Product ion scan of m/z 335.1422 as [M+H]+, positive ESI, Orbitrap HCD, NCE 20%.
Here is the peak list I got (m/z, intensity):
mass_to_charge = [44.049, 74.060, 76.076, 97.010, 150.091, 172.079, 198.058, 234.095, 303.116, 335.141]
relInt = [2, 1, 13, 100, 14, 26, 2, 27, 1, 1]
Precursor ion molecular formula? C17H23N2O3S+. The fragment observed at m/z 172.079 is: C8H14NOS+. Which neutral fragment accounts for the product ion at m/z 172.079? C9H9NO2. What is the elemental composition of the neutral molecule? C17H22N2O3S. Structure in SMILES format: CCOc1ccccc1NC(=O)N(CCOC)Cc1ccsc1.
